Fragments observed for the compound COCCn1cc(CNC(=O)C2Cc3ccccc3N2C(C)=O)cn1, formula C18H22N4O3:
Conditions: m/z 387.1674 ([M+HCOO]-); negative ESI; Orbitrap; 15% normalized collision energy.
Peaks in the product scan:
44.998 100
341.162 45
299.151 30
